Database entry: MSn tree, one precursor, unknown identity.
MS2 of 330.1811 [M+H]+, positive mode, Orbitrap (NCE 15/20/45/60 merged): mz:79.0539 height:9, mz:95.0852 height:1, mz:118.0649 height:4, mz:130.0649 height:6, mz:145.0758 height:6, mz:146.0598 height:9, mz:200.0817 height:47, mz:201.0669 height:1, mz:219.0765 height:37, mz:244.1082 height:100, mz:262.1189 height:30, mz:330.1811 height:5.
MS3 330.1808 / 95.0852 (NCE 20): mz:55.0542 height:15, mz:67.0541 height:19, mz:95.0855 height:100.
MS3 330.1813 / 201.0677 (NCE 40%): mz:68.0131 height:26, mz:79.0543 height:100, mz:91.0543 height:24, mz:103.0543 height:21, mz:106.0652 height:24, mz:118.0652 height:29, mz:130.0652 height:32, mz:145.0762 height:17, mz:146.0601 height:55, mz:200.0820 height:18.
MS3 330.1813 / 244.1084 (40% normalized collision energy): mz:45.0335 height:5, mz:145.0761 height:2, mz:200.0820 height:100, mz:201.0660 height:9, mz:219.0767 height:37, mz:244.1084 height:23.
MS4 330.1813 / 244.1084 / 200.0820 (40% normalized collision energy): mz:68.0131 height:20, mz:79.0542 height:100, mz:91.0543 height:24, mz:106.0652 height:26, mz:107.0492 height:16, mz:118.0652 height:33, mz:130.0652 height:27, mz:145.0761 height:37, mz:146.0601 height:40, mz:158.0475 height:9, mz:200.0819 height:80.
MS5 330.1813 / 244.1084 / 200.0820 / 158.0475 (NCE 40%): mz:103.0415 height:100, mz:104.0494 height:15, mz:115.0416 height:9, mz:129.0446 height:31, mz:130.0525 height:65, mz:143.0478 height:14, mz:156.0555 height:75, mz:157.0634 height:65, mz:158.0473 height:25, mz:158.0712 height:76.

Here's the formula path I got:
C18H24N3O3+, minus C11H13N3O3 gives C7H11+
C18H24N3O3+, minus C5H10O gives C13H14N3O2+, minus C2H4O gives C11H10N3O+, minus C2H4N gives C9H6N2O+
formula: C18H23N3O3
smiles: CCC1(C)COCCN1C(=O)c1cc(=O)n(-c2ccc(C)cc2)[nH]1
